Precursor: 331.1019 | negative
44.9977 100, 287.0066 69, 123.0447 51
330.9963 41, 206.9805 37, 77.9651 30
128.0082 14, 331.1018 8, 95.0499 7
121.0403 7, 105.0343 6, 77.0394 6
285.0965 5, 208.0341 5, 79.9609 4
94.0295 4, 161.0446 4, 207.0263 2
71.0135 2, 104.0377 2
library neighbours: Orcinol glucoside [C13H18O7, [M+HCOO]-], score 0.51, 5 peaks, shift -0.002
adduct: [M+HCOO]-
neutral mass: 286.1053
formula: C13H18O7
fragments: 123.0447 C7H7O2-; 95.0499 C6H7O-; 44.9977 CHO2-
groups: alcohol, glycoside, benzene ring
smiles: OCc1ccc(OC2OC(CO)C(O)C(O)C2O)cc1
name: Gastrodin
main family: Orchidaceae
instrument: Orbitrap ID-X, MSn scans merged into one pseudo-MS2
collision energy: merged NCE 15/20/40/60
